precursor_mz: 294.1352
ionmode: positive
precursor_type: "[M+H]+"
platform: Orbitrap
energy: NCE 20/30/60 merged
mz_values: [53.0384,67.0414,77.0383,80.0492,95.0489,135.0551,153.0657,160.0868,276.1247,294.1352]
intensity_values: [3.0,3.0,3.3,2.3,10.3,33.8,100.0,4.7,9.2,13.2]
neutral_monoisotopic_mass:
293.1277
Peak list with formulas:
276.1247 C16H14N5+; 160.0868 C9H10N3+; 135.0551 C7H7N2O+; 77.0383 C6H5+
Determine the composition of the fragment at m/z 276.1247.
C16H14N5+
What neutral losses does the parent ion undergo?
H2O (water) to 276.1247
Are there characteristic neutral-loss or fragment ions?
77.0383 = phenyl
Formula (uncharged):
C16H15N5O
RDBE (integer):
12
SMILES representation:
O=C(Nc1cccc(-c2ccn[nH]2)c1)c1n[nH]c2c1CCC2
